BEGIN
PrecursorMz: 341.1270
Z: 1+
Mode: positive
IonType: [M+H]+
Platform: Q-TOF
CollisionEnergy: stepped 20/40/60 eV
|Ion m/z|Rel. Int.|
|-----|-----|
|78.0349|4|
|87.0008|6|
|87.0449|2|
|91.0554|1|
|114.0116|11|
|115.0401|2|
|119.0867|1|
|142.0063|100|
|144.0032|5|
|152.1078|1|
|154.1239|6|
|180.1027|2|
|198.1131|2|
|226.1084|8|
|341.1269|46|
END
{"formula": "C16H21ClN2O4", "smiles": "C1CC(C2CCC(C(=O)O)O2)CCN1C(=O)c1cc(Cl)cn1C", "name": "(2R,5S)-5-[1-(4-chloro-1-methyl-1H-pyrrole-2-carbonyl)piperidin-4-yl]oxolane-2-carboxylic acid"}
